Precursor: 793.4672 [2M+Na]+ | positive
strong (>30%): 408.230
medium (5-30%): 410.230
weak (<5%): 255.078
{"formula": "C19H35N3O3S", "precursor_ion": "C38H70N6NaO6S2+", "smiles": "CCS(=O)(=O)N1CCC(CNC(=O)N2CC3(CCCC3)C2C(C)C)CC1", "instrument": "Bruker timsTOF Pro 2", "collision_energy": "stepped 20/40/60 eV", "ccs": "279.5"}
